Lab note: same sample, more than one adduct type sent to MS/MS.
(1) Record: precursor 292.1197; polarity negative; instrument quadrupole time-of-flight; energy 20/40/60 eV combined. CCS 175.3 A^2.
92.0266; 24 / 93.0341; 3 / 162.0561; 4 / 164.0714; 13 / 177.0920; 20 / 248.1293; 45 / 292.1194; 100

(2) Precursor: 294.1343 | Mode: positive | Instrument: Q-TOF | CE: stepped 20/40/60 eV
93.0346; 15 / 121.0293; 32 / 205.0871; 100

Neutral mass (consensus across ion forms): 293.1270 from 292.1197 as [M-H]-; 293.1270 from 294.1343 as [M+H]+
Chemical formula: C15H19NO5. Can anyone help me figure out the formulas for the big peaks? from the [M-H]- precursor, 248.1293 C14H18NO3-, 177.0920 C11H13O2-, 164.0714 C9H10NO2-, 162.0561 C9H8NO2-, 92.0266 C6H4O-. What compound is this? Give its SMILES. CC(NC(=O)c1cccc(OCC2CCCO2)c1)C(=O)O. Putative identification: 2-({3-[(oxolan-2-yl)methoxy]phenyl}formamido)propanoic acid.
